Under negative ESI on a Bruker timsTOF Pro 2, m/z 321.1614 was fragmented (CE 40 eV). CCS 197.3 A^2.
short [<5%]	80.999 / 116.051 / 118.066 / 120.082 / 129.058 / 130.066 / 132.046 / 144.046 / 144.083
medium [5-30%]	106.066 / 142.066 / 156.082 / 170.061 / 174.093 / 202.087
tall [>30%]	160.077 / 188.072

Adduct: [M-H]-
Formula: C20H22N2O2
Smiles: Cc1ccccc1NC(=O)C1CC(=O)N(c2cccc(C)c2C)C1
Name: 1-(2,3-dimethylphenyl)-N-(2-methylphenyl)-5-oxopyrrolidine-3-carboxamide
